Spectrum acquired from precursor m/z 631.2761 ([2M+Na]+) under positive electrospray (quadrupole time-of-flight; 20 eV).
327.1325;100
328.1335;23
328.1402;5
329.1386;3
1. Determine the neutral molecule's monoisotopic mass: 304.1423
2. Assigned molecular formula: C16H20N2O4
3. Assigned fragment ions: 327.1325 C16H20N2NaO4+
4. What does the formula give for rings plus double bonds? 8
